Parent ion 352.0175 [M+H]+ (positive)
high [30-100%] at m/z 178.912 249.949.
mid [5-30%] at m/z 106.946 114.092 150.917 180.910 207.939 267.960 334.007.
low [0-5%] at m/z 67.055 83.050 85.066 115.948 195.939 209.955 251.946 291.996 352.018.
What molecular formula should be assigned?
C13H15Cl2NO4S
Fragment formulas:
334.007 C13H14Cl2NO3S+; 267.960 C8H8Cl2NO3S+; 249.949 C8H6Cl2NO2S+; 207.939 C6H4Cl2NOS+; 178.912 C5HCl2OS+; 150.917 C4HCl2S+; 114.092 C6H12NO+; 85.066 C5H9O+
So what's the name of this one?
3-[1-(2,5-dichlorothiophen-3-yl)-N-(oxan-4-yl)formamido]propanoic acid
Give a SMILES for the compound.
O=C(O)CCN(C(=O)c1cc(Cl)sc1Cl)C1CCOCC1
Instrument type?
Bruker timsTOF Pro 2
Collision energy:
20/40/60 eV combined
Collision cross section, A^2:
172.1
